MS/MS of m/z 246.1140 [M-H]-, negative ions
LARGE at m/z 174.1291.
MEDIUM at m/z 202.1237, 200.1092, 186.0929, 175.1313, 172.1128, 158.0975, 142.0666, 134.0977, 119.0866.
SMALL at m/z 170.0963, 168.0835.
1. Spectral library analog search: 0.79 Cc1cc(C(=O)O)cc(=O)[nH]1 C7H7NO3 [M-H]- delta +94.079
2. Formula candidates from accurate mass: C14H17NO3 (+1.8 ppm), C8H18N5O2P (+5.9 ppm), C7H14FN7O2 (+8.0 ppm); 9 CHNOPSFCl formulas within 10 ppm
3. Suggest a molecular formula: C14H17NO3
4. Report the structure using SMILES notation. CC(C)c1ccc(N2CCC(C(=O)O)C2=O)cc1
5. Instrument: Bruker timsTOF Pro 2
6. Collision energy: 40 eV
7. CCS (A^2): 163.0
